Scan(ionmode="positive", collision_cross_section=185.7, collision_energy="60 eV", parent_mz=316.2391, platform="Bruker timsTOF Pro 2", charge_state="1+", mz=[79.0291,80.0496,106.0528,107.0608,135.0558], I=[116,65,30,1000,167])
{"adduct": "[M+H]+", "formula": "C19H29N3O", "smiles": "O=C(CCc1cnccn1)N1CCCC1CCC1CCCCC1"}
